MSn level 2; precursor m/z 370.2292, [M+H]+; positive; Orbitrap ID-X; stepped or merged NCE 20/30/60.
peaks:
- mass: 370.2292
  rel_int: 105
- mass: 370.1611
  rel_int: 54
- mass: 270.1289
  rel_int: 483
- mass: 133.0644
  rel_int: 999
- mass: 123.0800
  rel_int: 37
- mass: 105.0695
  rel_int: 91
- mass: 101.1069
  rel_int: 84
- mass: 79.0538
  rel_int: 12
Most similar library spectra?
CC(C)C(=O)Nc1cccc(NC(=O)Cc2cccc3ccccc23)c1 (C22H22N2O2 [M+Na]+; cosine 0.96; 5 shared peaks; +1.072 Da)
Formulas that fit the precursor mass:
C22H28FN3O (+0.8 ppm), C12H26F3N9O (+1.8 ppm), C18H37Cl2NO2 (+4.8 ppm); 18 CHNOPSFCl formulas within 5 ppm
Give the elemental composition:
C22H28FN3O
Ion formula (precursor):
C22H29FN3O+
What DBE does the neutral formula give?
10
SMILES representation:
Cc1ccc(C(=O)NCC(c2ccc(F)cc2)N2CCN(C)CC2)cc1C
